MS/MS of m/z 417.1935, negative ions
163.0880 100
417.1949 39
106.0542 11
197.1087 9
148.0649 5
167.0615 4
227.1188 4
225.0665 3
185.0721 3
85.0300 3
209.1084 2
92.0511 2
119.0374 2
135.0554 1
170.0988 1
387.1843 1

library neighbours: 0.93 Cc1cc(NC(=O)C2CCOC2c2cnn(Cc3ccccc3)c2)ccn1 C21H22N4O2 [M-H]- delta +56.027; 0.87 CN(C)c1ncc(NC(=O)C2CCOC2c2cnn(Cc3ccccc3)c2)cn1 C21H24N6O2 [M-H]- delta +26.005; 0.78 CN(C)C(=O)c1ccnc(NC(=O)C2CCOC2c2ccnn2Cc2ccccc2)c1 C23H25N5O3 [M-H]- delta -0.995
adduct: [M-H]-
neutral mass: 418.2005
candidate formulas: C24H26N4O3 (+0.7 ppm), C23H30O7 (+3.9 ppm), C22H23FN8 (-5.2 ppm), C14H29F3N6O3S (+8.1 ppm); 124 CHNOPSFCl formulas within 10 ppm
formula: C24H26N4O3
precursor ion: C24H25N4O3-
smiles: CN(C)C(=O)c1ccc(NC(=O)C2CCOC2c2cnn(Cc3ccccc3)c2)cc1
instrument: Bruker timsTOF Pro 2
collision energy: 40 eV
ccs: 210.4
